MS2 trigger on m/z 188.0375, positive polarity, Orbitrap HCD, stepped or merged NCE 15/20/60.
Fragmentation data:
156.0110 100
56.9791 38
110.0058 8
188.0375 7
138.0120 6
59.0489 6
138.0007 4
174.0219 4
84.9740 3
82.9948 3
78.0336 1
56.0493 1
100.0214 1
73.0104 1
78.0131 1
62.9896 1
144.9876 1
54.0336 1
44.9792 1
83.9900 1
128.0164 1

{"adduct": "[M+H]+", "fragments": "174.0219 C6H8NO3S+, 156.0110 C6H6NO2S+, 138.0007 C6H4NOS+, 110.0058 C5H4NS+, 59.0489 C3H7O+", "formula": "C7H9NO3S", "rdbe": "4", "smiles": "COC(C)c1nc(C(=O)O)cs1", "name": "2-(1-methoxyethyl)-1,3-thiazole-4-carboxylic acid"}
